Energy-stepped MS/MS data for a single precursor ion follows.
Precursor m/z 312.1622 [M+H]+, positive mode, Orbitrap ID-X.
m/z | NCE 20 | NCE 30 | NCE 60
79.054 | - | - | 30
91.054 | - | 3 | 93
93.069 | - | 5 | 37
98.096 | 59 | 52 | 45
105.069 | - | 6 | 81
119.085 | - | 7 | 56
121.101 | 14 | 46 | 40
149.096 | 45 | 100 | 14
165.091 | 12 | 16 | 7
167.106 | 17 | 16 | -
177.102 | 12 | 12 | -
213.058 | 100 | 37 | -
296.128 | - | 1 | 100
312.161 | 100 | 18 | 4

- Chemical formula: C16H25NO3S
- Substance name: 1-(4-methoxy-2,3,5-trimethylbenzenesulfonyl)azepane
- Report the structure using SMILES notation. COc1c(C)cc(S(=O)(=O)N2CCCCCC2)c(C)c1C
